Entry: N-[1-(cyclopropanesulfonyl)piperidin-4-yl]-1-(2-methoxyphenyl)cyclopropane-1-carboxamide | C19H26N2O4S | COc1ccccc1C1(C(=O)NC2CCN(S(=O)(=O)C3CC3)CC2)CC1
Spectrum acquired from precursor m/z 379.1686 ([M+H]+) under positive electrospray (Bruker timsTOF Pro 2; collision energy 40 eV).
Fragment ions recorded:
> 91.0544 | 73
> 107.0494 | 5
> 115.0545 | 3
> 117.0705 | 5
> 119.0859 | 17
> 129.0703 | 3
> 132.0571 | 8
> 134.0267 | 2
> 147.0810 | 100
